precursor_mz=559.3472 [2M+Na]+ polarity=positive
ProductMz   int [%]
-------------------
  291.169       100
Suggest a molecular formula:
C14H24N2O3
Which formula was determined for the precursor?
C28H48N4NaO6+
Note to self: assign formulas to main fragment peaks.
291.169 C14H24N2NaO3+
Instrument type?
Bruker timsTOF Pro 2
Energy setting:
60 eV
Collision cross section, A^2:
236.5
